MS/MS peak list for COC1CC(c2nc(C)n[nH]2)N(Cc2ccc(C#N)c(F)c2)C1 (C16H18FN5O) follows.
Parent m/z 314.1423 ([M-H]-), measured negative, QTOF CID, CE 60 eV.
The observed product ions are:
91.028 = 12 C5H3N2- | 95.048 = 70 C6H7O- | 100.019 = 64 C7H2N- | 120.025 = 100 C7H3FN- | 134.042 = 13 C8H5FN- | 147.066 = 15 C7H7N4- | 159.037 = 9 C9H4FN2- | 185.053 = 20 C11H6FN2-
Ion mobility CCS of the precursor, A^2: 187.7
